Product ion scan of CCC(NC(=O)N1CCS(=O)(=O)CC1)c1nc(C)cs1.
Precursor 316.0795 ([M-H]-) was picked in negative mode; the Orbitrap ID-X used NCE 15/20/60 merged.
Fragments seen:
[(134.028, 100) = C4H8NO2S-,(63.962, 44) = O2S-,(98.007, 19) = C4H4NS-,(316.080, 16) = C12H18N3O3S2-,(198.070, 6) = C8H12N3OS-,(41.998, 5) = CNO-,(224.086, 5) = C10H14N3OS-,(181.044, 5) = C8H9N2OS-,(64.970, 4) = HO2S-,(78.985, 3) = CH3O2S-,(52.019, 3) = C3H2N-]
